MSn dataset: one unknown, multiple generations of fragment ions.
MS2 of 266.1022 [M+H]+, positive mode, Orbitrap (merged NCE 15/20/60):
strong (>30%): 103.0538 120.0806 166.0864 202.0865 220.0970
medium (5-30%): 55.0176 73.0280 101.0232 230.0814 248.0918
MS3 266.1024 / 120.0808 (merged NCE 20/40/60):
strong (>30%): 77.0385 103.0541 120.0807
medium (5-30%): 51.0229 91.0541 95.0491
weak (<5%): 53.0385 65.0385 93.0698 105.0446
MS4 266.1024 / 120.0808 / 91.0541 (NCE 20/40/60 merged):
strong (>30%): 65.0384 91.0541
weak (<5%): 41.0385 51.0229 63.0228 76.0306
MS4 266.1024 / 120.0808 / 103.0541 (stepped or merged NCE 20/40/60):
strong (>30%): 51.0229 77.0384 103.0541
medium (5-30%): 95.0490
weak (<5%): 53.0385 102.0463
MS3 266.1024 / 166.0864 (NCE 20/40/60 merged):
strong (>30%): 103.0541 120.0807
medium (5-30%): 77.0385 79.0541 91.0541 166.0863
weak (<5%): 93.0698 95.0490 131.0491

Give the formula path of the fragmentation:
C13H16NO5+, minus C5H6O5 gives C8H10N+, minus CH3N gives C7H7+
C13H16NO5+, minus C5H6O5 gives C8H10N+, minus H3N gives C8H7+
C13H16NO5+, minus C4H4O3 gives C9H12NO2+
Deduce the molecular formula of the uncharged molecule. C13H15NO5. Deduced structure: O=C(O)CCC(=O)NC(Cc1ccccc1)C(=O)O. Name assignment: Succinic acid L-phenylalanine.
